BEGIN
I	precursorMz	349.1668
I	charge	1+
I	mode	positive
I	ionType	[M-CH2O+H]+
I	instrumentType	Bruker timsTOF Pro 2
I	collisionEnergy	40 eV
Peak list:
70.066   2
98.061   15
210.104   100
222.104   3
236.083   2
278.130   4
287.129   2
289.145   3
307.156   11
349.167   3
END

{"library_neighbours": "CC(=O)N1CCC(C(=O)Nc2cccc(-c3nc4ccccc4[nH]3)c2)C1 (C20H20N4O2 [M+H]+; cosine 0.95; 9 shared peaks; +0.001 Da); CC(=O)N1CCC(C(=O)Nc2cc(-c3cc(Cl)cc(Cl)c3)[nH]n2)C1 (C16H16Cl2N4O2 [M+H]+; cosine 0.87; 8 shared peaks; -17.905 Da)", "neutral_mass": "378.1692", "candidate_formulas": "C18H29ClF2N2S (-1.9 ppm), C21H22N4O3 (+2.4 ppm), C20H27ClN2O3 (-2.5 ppm), C18H26ClF3N2O (+4.0 ppm), C14H30F3N2O2PS (-4.4 ppm); 87 CHNOPSFCl formulas within 10 ppm", "formula": "C21H22N4O3", "precursor_ion": "C20H21N4O2+", "smiles": "O(C)CCN1CC(C(=O)Nc2cccc(-c3nc4ccccc4[nH]3)c2)CC1=O"}
